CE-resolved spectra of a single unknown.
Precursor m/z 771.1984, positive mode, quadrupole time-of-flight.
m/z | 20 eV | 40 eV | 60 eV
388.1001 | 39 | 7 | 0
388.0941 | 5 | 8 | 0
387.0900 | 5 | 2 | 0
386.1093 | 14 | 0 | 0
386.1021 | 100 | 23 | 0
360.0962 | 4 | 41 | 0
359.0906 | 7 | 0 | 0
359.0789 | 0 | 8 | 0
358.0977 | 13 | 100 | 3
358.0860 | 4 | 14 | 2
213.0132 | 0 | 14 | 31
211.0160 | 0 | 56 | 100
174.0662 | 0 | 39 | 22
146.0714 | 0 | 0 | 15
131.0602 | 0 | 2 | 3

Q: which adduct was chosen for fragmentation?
[2M+H]+
Major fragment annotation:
211.0160 C10H8ClO3+
State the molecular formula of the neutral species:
C18H16ClN5O3
Putative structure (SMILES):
n1(-c2cccc(NC(=O)c3cc(Cl)c4c(c3)OCCCO4)c2C)cnnn1
